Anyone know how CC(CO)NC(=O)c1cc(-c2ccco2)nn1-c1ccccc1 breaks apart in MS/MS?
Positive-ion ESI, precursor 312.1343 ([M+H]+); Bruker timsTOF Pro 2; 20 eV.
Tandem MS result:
Large, > 30 % | 237.0666 [C14H9N2O2+]
Medium, 5–30 % | 255.0768	294.1243 [C17H16N3O2+]	312.1346 [C17H18N3O3+]
Small, ≤ 5 % | 236.0830 [C14H10N3O+]
